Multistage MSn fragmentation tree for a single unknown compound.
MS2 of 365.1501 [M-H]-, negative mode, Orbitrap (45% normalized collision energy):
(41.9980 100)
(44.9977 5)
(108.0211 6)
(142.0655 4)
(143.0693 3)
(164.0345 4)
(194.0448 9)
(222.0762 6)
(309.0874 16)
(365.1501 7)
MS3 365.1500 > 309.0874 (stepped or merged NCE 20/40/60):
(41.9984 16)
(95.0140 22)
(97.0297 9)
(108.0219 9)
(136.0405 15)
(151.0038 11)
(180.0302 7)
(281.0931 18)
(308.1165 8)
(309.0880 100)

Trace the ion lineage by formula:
C21H21N2O4- -(C4H8)-> C17H13N2O4-
Formula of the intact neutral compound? C21H22N2O4
SMILES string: COc1cc2c(cc1C(=O)NCCc1c[nH]c3ccccc13)OCCCO2
Putative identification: N-[2-(1H-indol-3-yl)ethyl]-8-methoxy-3,4-dihydro-2H-1,5-benzodioxepine-7-carboxamide
